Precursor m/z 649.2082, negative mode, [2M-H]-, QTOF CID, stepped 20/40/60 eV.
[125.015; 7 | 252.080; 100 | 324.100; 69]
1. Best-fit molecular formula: C16H20ClNO4
2. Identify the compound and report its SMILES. Cc1ccc(C(=O)N(CCC(=O)O)C2CCOCC2)cc1Cl
3. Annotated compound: 3-[1-(3-chloro-4-methylphenyl)-N-(oxan-4-yl)formamido]propanoic acid
